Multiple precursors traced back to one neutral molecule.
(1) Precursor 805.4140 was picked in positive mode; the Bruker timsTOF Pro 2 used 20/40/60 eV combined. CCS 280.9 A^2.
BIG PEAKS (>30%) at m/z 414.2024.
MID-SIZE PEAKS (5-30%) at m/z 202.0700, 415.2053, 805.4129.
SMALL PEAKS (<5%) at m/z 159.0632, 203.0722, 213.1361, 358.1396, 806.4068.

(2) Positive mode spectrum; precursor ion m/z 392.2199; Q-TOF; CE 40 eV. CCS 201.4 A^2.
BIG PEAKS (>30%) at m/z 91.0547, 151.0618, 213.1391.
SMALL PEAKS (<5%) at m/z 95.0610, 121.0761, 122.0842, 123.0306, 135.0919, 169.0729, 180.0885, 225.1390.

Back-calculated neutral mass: 391.2124 from 805.4140 as [2M+Na]+, 391.2126 from 392.2199 as [M+H]+.
Q: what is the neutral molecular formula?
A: C21H25N7O
Q: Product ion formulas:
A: from the [2M+Na]+ precursor, 414.2024 C21H25N7NaO+; 358.1396 C17H17N7NaO+; 202.0700 C7H9N5NaO+
Q: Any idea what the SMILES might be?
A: CC1(C)CN(C(=O)c2nc3n(n2)CCCN3)C1c1nccn1Cc1ccccc1
